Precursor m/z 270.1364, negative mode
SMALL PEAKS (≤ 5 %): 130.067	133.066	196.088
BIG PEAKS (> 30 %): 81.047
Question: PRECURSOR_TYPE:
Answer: [M-H]-
Question: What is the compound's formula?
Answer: C14H17N5O
Question: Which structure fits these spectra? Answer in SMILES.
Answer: N(C(=O)c1ccc(C)cc1)C(C)c1nnnn1C1CC1
Question: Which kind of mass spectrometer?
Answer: Bruker timsTOF Pro 2
Question: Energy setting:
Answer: 40 eV
Question: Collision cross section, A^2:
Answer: 166.4
